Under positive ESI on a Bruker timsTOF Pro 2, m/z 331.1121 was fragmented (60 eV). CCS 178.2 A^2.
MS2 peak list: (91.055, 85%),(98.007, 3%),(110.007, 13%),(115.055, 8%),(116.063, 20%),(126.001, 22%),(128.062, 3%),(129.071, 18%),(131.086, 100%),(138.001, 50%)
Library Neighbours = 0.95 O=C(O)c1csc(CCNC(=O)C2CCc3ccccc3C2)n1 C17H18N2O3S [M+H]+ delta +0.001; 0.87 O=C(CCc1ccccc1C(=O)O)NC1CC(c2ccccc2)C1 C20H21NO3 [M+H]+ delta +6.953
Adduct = [M+H]+
Candidate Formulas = C12H13F3N6O2 (-1.2 ppm), C17H18N2O3S (+3.1 ppm), C17H21ClF2S (+8.4 ppm); 73 CHNOPSFCl formulas within 10 ppm
Formula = C17H18N2O3S
Precursor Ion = C17H19N2O3S+
Fragments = 138.001 C6H4NOS+, 131.086 C10H11+, 91.055 C7H7+
Smiles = O=C(O)c1csc(CCNC(=O)C2CCCc3ccccc32)n1
